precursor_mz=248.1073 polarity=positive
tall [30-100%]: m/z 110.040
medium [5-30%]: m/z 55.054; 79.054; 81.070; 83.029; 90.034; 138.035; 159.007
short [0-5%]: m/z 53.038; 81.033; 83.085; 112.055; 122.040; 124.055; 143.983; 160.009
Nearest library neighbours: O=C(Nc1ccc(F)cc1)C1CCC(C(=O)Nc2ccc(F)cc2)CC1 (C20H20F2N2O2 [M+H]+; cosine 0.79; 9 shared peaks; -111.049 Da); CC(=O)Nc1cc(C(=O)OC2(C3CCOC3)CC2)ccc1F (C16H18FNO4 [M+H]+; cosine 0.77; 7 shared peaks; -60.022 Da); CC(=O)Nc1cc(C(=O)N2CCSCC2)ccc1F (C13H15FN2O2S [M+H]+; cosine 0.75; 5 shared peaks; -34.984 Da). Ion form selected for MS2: [M+H-H2O]+. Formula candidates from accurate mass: C9H16F5NO2 (+1.8 ppm), C11H21Cl2N3 (-2.5 ppm), C14H16FNO3 (-3.1 ppm); 11 CHNOPSFCl formulas within 5 ppm. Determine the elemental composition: C14H16FNO3. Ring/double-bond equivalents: 7. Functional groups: carboxylic acid, amide, benzene ring, aryl fluoride. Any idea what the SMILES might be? C1(C(=O)O)CCCCC1C(=O)Nc1ccccc1F. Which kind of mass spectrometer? Orbitrap ID-X. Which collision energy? 60% (normalized).
